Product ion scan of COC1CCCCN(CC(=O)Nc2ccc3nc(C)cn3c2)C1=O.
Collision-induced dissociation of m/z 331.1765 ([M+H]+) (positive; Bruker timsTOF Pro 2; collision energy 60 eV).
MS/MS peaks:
93.0452 10
121.0760 6
131.0608 11
132.0676 9
133.0695 17
148.0872 100
160.0873 31
174.0664 42
Ion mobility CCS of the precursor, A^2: 184.2
